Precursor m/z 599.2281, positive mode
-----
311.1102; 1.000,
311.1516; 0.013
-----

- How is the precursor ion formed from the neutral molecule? [2M+Na]+
- Which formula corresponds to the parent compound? C12H15F3N4O
- MS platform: Bruker timsTOF Pro 2
- Energy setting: 20 eV
- Collision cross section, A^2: 230.2
